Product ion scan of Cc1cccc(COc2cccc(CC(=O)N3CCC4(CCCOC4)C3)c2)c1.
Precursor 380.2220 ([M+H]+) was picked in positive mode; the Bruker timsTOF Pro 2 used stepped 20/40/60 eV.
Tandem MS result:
77.040: 9 "C6H5+"
79.055: 9 "C6H7+"
103.055: 7 "C8H7+"
105.070: 100 "C8H9+"
142.123: 22 "C8H16NO+"
380.223: 88 "C24H30NO3+"
